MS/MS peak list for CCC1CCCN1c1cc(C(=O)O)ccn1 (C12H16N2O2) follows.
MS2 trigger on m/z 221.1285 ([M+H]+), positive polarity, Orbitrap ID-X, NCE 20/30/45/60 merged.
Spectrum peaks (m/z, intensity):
#Ion m/z,Relative intensity
55.054,29.9
66.034,3.1
105.044,2.3
139.050,7.0
151.050,43.8
153.066,14.4
221.129,100.0
